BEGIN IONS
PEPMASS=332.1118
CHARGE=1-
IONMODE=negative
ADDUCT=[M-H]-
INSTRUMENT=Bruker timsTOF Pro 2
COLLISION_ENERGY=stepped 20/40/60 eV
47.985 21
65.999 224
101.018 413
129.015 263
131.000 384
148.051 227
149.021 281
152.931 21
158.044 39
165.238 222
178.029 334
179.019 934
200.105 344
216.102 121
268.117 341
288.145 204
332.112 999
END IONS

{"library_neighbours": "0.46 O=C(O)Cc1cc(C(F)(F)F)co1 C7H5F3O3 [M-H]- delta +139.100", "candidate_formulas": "C15H18F3NO4 (+0.9 ppm), C21H16FNO2 (+7.7 ppm), C18H23NOS2 (-9.1 ppm), C13H20FN3O4S (+9.7 ppm); 61 CHNOPSFCl formulas within 10 ppm", "formula": "C15H18F3NO4", "precursor_ion": "C15H17F3NO4-", "fragments": "216.102 C11H13F3N-, 179.019 C9H3F2NO-, 129.015 C6H3F2O-", "smiles": "Cc1occ(C(F)(F)F)c1C(=O)N1CCCC(CC(=O)O)CC1"}
